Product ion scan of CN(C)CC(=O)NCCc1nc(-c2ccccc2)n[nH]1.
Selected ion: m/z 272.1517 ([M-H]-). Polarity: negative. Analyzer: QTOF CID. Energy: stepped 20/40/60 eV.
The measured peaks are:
S, >30%: 158.0724 / 187.0998 / 272.1528
M, 5-30%: 157.0643
W, <5%: 115.0436
Collision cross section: 169.1
